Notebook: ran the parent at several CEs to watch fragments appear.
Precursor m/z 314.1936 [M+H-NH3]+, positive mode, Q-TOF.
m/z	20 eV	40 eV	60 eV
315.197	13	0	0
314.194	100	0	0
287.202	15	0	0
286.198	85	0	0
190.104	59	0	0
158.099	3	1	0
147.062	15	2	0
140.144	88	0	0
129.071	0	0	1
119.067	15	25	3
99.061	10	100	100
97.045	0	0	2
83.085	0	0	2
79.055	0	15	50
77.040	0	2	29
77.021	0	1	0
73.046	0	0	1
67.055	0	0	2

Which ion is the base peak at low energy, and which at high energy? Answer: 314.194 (C17H26F2NO2+) and 99.061 (C6H8F+), respectively.
formula	C17H28F2N2O2
smiles	NC(=O)CN(CCC1CCCCC1)C(=O)C1CCCC(F)(F)C1
name	2-[N-(2-cyclohexylethyl)-1-(3,3-difluorocyclohexyl)formamido]acetamide
